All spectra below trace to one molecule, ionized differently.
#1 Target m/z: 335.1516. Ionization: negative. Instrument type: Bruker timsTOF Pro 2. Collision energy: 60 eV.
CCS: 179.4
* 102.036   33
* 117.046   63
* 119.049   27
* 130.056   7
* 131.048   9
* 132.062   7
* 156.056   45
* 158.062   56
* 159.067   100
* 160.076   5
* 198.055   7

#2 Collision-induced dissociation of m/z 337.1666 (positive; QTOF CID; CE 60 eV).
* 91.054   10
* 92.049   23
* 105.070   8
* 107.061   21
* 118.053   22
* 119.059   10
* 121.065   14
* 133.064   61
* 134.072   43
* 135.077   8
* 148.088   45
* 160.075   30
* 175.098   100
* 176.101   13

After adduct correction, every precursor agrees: 336.1589 from 335.1516 as [M-H]-, 336.1593 from 337.1666 as [M+H]+.
1. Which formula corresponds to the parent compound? C19H20N4O2
2. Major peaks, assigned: from the [M+H]+ precursor, 175.098 C9H11N4+; 160.075 C10H10NO+; 133.064 C9H9O+; 121.065 C8H9O+; 92.049 C6H6N+
3. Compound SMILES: COc1cccc(CCC(=O)Nc2ccccc2-c2nncn2C)c1
4. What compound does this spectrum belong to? 3-(3-methoxyphenyl)-N-[2-(4-methyl-4H-1,2,4-triazol-3-yl)phenyl]propanamide
